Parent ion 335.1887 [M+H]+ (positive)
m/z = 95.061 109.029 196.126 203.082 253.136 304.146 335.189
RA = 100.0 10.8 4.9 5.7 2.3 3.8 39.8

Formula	C17H23FN4O2
Precursor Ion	C17H24FN4O2+
Fragments	304.146 C16H19FN3O2+, 203.082 C11H11N2O2+, 196.126 C10H15FN3+, 109.029 C6H5O2+, 95.061 C5H7N2+
Smiles	Cc1occc1C(=O)N(C)CC1CC(F)CN1Cc1ccnn1C
Instrument	Bruker timsTOF Pro 2
Collision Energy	stepped 20/40/60 eV
Ccs	173.8
